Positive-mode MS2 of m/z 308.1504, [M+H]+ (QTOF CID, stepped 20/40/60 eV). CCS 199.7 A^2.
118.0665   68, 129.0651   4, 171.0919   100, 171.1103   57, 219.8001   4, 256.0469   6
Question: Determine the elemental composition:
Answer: C17H17N5O
Question: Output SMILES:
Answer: CC(NC(=O)Nc1ccncc1)c1nc(-c2ccccc2)c[nH]1
